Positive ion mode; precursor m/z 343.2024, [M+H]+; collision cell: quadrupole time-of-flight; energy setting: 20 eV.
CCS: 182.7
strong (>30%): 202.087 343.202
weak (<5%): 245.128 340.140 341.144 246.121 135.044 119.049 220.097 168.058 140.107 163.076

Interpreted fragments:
245.128 C14H17N2O2+; 202.087 C12H12NO2+
Molecular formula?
C20H26N2O3
What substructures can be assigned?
amide, lactam, benzene ring, morpholine
SMILES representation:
c1(CN2CCCC2=O)cccc(C(=O)N2CCOC3CCCCC32)c1
Best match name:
1-{[3-(octahydro-2H-1,4-benzoxazine-4-carbonyl)phenyl]methyl}pyrrolidin-2-one
